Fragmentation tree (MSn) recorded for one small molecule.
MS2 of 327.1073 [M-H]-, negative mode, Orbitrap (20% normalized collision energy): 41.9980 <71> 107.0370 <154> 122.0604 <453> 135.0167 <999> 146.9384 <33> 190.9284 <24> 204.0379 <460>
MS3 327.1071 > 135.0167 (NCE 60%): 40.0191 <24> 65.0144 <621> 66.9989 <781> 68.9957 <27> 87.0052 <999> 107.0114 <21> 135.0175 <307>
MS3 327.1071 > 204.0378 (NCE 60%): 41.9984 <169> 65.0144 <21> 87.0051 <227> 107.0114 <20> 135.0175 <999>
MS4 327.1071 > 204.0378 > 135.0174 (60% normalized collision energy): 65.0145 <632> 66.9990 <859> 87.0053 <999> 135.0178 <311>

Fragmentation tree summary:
C14H14F3N4O2- -(C10H12N2O2)-> C4H2F3N2-
Candidate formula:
C14H15F3N4O2
Top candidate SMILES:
COc1cccc(NC(=O)NCCn2ccc(C(F)(F)F)n2)c1
